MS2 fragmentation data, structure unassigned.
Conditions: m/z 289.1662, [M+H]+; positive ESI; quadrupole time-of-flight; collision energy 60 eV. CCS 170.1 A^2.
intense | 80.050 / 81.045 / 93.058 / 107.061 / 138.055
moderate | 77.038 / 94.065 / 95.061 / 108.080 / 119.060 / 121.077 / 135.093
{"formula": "C15H20N4O2", "smiles": "CC(C)c1cc(C(=O)N2CCCCC2c2cn[nH]c2)no1"}
